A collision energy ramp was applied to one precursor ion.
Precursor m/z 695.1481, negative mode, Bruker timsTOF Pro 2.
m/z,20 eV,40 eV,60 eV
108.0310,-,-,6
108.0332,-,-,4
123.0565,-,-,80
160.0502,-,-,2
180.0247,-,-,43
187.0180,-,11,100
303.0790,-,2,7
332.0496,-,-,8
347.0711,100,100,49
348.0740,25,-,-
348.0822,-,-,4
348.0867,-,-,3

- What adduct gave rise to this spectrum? [2M-H]-
- Annotate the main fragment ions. 187.0180 C6H7N2O3S-; 123.0565 C6H7N2O-
- Proposed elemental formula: C16H16N2O5S
- Connectivity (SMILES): c12c(cc(C(=O)O)cc1S(=O)(=O)Nc1ccc(OC)nc1)CCC2
